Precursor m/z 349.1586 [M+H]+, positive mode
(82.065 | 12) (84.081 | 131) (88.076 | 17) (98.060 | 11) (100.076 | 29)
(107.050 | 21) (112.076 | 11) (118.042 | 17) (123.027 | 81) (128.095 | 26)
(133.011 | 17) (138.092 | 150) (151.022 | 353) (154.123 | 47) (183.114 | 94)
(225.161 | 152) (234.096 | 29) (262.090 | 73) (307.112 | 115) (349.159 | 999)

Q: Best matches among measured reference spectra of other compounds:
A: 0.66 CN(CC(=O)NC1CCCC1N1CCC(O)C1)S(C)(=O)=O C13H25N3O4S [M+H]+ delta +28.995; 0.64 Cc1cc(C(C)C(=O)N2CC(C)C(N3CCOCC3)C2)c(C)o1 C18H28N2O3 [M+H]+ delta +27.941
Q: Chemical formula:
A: C18H24N2O3S
Q: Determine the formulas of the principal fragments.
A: 225.161 C12H21N2O2+, 151.022 C8H7OS+, 138.092 C8H12NO+
Q: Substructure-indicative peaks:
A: 100.076 = methylene-morpholinium
Q: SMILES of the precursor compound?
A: CC1CN(C(=O)C2CSc3ccccc3O2)CC1N1CCOCC1
Q: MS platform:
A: Bruker timsTOF Pro 2
Q: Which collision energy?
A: 20/40/60 eV combined
Q: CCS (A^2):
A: 173.9
